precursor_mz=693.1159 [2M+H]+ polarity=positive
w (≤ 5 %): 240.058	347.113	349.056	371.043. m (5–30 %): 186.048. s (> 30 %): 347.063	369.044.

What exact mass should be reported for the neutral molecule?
346.0547
Formula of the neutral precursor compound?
C12H12F2N4O4S
Which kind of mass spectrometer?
Bruker timsTOF Pro 2
Collision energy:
40 eV
Collision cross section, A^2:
234.3
